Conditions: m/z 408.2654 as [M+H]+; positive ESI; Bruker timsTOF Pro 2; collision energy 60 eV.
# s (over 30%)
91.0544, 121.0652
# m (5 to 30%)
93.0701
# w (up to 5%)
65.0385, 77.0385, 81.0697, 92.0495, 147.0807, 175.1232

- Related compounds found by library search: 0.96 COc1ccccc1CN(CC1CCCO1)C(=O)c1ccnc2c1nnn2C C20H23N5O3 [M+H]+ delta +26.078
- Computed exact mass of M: 407.2573
- Formulas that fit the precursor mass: C25H33N3O2 (+2.1 ppm), C24H38ClNO2 (-2.4 ppm), C15H31F2N9O2 (+3.1 ppm), C17H34FN5O5 (+9.1 ppm); 37 CHNOPSFCl formulas within 10 ppm
- Give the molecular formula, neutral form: C25H33N3O2
- From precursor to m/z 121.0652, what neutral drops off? C17H25N3O
- What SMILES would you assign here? COc1ccccc1C1(C(=O)NC2CCN(Cc3ccncc3)CC2)CCCCC1
